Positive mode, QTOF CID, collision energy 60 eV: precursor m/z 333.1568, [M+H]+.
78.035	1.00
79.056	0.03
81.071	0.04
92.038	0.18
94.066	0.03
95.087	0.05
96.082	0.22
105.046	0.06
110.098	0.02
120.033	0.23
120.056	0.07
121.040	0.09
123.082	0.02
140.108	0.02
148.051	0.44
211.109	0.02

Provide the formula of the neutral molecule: C16H20N4O4
Label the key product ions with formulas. 148.051 C7H6N3O+; 96.082 C6H10N+; 78.035 C5H4N+
Structure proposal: O=C(O)CCC1CCCN(C(=O)Cn2nc3ccccn3c2=O)C1
